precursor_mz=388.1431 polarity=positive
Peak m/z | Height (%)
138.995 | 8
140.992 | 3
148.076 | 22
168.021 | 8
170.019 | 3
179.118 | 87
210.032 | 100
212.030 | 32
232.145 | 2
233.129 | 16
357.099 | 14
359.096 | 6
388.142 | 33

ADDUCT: [M+H]+
NEUTRAL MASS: 387.1350
CANDIDATE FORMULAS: C20H22ClN3O3 (+2.2 ppm), C14H23F2NO9 (+4.5 ppm), C14H27ClFN3O4S (-9.5 ppm); 109 CHNOPSFCl formulas within 10 ppm
FORMULA: C20H22ClN3O3
FRAGMENTS: 357.099 C19H18ClN2O3+, 233.129 C13H17N2O2+, 210.032 C10H9ClNO2+, 179.118 C10H15N2O+, 168.021 C8H7ClNO+, 148.076 C9H10NO+, 138.995 C7H4ClO+
SMILES: c1cc(CN(C)C(=O)CCNC(=O)c2ccccc2Cl)ccc1C(=O)NC
INSTRUMENT: Bruker timsTOF Pro 2
COLLISION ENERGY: 20 eV
CCS: 180.8
